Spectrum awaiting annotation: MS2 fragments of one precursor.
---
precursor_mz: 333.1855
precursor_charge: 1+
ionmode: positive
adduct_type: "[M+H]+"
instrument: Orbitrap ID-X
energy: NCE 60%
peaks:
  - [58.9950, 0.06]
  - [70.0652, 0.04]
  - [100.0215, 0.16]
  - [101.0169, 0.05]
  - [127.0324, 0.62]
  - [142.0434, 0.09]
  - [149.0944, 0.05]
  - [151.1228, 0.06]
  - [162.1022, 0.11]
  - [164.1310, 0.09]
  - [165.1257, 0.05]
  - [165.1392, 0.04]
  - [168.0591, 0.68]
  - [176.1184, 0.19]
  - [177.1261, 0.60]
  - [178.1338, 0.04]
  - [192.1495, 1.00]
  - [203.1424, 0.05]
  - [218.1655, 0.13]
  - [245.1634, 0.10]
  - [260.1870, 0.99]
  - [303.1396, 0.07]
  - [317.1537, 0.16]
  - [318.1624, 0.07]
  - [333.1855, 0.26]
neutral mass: 332.1783
precursor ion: C16H25N6S+
fragments: 317.1537 C15H21N6S+, 218.1655 C13H20N3+, 192.1495 C11H18N3+, 177.1261 C10H15N3+, 176.1184 C10H14N3+, 168.0591 C7H10N3S+, 162.1022 C9H12N3+, 127.0324 C5H7N2S+
formula: C16H24N6S
rdbe: 8
groups: aniline nitrogen; piperazine; pyrimidine
smiles: c1(C)nc(N2CCN(c3nc(C)ns3)CC2)cc(C(C)(C)C)n1
